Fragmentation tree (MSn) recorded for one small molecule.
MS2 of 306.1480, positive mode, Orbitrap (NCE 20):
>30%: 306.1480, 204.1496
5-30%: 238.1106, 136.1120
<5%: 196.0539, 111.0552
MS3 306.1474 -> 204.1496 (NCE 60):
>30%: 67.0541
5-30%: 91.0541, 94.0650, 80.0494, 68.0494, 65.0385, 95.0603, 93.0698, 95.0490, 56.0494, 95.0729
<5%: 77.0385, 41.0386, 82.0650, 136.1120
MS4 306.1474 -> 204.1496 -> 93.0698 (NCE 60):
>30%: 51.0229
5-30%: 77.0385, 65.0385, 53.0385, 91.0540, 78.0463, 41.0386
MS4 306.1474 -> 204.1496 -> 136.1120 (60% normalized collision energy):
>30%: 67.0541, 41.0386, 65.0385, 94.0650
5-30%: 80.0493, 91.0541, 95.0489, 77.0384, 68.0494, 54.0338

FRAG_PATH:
C15H21ClN5+ -(C3H3ClN2)-> C12H18N3+ -(C5H9N3)-> C7H9+
C15H21ClN5+ -(C3H3ClN2)-> C12H18N3+ -(C3H4N2)-> C9H14N+
{"adduct": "[M+H]+", "formula": "C15H20ClN5", "smiles": "Clc1cnn(C2CC3CCC(C2)N3CCn2cccn2)c1"}
